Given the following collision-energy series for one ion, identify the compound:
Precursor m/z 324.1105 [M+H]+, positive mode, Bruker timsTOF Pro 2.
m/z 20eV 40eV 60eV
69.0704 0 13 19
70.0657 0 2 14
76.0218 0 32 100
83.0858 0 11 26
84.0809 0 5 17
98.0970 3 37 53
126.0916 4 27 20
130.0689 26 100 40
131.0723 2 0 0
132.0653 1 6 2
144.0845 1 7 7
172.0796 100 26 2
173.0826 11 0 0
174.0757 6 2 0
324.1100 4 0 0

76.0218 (C2H6NS+) becomes the base peak at high energy, while 172.0796 (C8H14NOS+) holds that role at low energy.
FRAGMENTS: 172.0796 C8H14NOS+, 130.0689 C6H12NS+, 126.0916 C7H12NO+, 98.0970 C6H12N+, 84.0809 C5H10N+, 83.0858 C6H11+, 76.0218 C2H6NS+, 70.0657 C4H8N+
FORMULA: C11H16F3N5OS
SMILES: C1CC(C)CN(C(=O)CSc2nnnn2CC(F)(F)F)C1
